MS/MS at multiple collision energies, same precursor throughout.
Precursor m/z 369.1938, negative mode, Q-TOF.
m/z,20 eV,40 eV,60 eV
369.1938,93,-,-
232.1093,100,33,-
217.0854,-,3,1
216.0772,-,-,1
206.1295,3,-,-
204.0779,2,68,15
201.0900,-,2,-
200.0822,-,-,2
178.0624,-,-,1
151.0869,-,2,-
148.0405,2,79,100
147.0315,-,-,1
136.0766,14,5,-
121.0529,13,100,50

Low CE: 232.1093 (C12H14N3O2-) most intense. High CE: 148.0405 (C8H6NO2-) most intense.
{"adduct": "[M-H]-", "fragments": "232.1093 C12H14N3O2-; 204.0779 C10H10N3O2-; 148.0405 C8H6NO2-; 136.0766 C8H10NO-", "formula": "C20H26N4O3", "smiles": "C1CC(C(=O)Nc2cc(C)ccc2OC)N(C(=O)c2cn(C)nc2CC)C1", "name": "1-(3-ethyl-1-methyl-1H-pyrazole-4-carbonyl)-N-(2-methoxy-5-methylphenyl)pyrrolidine-2-carboxamide"}
